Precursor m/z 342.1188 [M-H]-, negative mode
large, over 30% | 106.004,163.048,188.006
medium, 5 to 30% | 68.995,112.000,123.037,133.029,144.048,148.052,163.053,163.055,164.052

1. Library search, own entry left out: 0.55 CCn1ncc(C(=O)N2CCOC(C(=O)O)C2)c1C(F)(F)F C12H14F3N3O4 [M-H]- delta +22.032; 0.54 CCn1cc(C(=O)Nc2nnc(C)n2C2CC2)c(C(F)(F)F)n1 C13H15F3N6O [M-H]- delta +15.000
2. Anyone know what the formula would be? C14H16F3N5O2
3. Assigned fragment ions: 188.006 C6HF3N3O-; 163.048 C6H6F3N2-; 148.052 C7H6N3O-; 123.037 C6H4FN2-; 68.995 CF3-
4. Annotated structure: CCn1cc(C(=O)NC2CC(O)C2n2cccn2)c(C(F)(F)F)n1
5. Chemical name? 1-ethyl-N-[(1S,2R,3R)-3-hydroxy-2-(1H-pyrazol-1-yl)cyclobutyl]-3-(trifluoromethyl)-1H-pyrazole-4-carboxamide
6. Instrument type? Bruker timsTOF Pro 2
7. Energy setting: 60 eV
8. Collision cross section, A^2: 175.7
